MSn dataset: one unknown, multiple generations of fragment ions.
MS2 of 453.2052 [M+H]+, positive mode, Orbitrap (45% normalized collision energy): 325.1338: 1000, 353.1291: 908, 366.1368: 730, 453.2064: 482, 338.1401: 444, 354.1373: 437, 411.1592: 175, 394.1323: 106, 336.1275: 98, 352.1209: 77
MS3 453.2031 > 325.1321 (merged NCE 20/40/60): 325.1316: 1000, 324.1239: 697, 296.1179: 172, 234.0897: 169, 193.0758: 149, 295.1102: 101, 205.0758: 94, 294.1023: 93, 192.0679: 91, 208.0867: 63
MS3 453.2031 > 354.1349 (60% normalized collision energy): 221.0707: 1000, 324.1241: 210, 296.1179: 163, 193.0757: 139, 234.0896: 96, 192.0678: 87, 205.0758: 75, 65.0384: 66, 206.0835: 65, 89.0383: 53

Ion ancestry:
C26H25N6O2+ -(C5H9NO)-> C21H16N5O+
1. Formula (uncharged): C26H24N6O2
2. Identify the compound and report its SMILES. CC(C)NC(=O)COc1cccc(-c2nc(Nc3ccc4[nH]ncc4c3)c3ccccc3n2)c1
